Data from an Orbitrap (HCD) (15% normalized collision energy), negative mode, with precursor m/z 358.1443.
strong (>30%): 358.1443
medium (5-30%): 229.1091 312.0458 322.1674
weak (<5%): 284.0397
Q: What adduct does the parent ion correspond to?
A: [M+Cl]-
Q: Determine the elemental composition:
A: C18H21N5O
Q: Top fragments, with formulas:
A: 322.1674 C18H20N5O-, 229.1091 C12H13N4O-
Q: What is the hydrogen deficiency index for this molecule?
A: 11
Q: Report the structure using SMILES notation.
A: CC(C)CC(NC(=O)Nc1ccccc1)c1nnc2ccccn12
